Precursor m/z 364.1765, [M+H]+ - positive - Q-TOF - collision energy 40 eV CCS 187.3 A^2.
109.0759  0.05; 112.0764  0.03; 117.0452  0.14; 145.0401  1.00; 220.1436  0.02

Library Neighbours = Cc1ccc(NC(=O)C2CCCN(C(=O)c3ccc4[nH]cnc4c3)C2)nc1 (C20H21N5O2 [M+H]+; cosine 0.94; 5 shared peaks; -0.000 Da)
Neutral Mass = 363.1695
Candidate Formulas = C14H28F3NO4S (+0.3 ppm), C20H21N5O2 (-0.8 ppm), C17H27F2NO3S (+3.4 ppm), C12H25F4N5OS (-6.5 ppm), C15H27FN3O4P (-8.5 ppm); 51 CHNOPSFCl formulas within 10 ppm
Formula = C20H21N5O2
Groups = amide, benzene ring, pyridine, piperidine, imidazole
Smiles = Cc1ccc(NC(=O)C2CCN(C(=O)c3ccc4[nH]cnc4c3)CC2)nc1
